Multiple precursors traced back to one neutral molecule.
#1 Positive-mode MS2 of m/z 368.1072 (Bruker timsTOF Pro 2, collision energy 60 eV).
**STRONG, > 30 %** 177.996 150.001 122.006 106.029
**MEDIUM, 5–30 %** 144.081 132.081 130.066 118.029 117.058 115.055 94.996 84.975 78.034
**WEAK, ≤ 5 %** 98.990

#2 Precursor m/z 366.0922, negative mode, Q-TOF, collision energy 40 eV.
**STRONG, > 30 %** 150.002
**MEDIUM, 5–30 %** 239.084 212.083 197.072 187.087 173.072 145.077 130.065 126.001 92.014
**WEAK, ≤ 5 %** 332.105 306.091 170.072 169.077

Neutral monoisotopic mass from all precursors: 367.0999 from 368.1072 as [M+H]+, 367.0995 from 366.0922 as [M-H]-.
Which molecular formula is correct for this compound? C19H17N3O3S
Fragment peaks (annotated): from the [M+H]+ precursor, 177.996 C8H4NO2S+, 150.001 C7H4NOS+, 132.081 C9H10N+, 122.006 C6H4NS+, 117.058 C8H7N+
Translate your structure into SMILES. CC(=O)Nc1cccc2c1CCN(C(=O)c1csc(-c3ccoc3)n1)C2
